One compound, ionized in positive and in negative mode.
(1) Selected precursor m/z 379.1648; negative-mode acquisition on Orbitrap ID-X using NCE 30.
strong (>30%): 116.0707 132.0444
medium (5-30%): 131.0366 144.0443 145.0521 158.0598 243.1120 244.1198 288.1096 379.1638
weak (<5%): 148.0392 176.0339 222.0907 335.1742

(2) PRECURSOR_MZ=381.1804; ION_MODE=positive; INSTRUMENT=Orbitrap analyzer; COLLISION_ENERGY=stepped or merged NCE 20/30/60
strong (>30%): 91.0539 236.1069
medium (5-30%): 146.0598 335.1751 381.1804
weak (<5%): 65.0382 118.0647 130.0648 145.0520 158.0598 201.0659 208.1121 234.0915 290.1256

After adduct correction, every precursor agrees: 380.1721 from 379.1648 as [M-H]-, 380.1731 from 381.1804 as [M+H]+.
{"formula": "C22H24N2O4", "fragments": "from the [M-H]- precursor, 244.1198 C14H16N2O2-, 144.0443 C9H6NO-, 132.0444 C8H6NO-, 131.0366 C8H5NO-, 116.0707 C5H10NO2-", "smiles": "CC(C)C(NC(=O)Cn1ccc2ccc(OCc3ccccc3)cc21)C(=O)O"}
